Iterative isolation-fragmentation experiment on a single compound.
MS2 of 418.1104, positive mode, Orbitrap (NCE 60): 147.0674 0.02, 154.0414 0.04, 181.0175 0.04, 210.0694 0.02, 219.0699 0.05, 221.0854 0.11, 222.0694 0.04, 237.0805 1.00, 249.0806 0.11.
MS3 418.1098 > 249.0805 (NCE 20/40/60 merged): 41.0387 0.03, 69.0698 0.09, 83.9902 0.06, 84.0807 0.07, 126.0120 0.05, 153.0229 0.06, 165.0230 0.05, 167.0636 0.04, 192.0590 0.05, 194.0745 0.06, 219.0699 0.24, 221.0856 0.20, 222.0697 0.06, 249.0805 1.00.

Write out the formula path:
C19H21ClN5O2S+ -(C8H8ClNO)-> C11H13N4OS+
Which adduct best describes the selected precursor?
[M+H]+
Predicted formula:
C19H20ClN5O2S
SMILES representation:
Cc1ccc(Cl)cc1NC(=O)Cn1cnc2nc(N3CCCCC3)sc2c1=O
